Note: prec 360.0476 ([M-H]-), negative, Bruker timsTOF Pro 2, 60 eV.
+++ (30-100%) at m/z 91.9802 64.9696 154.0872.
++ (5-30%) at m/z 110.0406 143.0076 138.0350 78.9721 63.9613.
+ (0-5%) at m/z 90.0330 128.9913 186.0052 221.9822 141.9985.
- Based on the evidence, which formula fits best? C15H17ClFNO4S
- Please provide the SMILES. c1(Cl)ccc(F)cc1CS(=O)(=O)N1CC(C(=O)O)C(C2CC2)C1
- Identify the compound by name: rac-(3R,4R)-1-[(2-chloro-5-fluorophenyl)methanesulfonyl]-4-cyclopropylpyrrolidine-3-carboxylic acid
